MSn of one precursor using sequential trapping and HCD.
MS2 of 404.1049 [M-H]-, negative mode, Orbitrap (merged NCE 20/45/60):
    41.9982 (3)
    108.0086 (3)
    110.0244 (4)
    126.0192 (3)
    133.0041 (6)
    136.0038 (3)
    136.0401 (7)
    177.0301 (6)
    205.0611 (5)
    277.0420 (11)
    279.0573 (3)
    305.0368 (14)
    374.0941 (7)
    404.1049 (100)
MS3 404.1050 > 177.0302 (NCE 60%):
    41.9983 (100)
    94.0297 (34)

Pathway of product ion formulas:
C19H16F2N3O5- -(C11H11F2NO2)-> C8H5N2O3-
formula: C19H17F2N3O5
name: Cabotegravir
smiles: CC1COC2Cn3cc(C(=O)NCc4ccc(F)cc4F)c(=O)c(O)c3C(=O)N12
